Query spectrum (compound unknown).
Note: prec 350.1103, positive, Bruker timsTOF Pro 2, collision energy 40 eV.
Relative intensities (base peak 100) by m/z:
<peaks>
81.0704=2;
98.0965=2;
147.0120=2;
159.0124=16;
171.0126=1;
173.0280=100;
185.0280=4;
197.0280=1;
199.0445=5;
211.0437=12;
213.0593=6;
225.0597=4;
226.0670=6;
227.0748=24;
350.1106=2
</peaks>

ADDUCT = [M+H]+
PRECURSOR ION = C14H22ClFN3O2S+
FRAGMENTS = 227.0748 C11H13ClFN2+; 225.0597 C11H11ClFN2+; 213.0593 C10H11ClFN2+; 211.0437 C10H9ClFN2+; 199.0445 C9H9ClFN2+; 185.0280 C8H7ClFN2+; 173.0280 C7H7ClFN2+; 159.0124 C6H5ClFN2+
FORMULA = C14H21ClFN3O2S
RDBE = 5
SMILES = CC(C)S(=O)(=O)NCC1CCCN(c2ncc(Cl)cc2F)C1
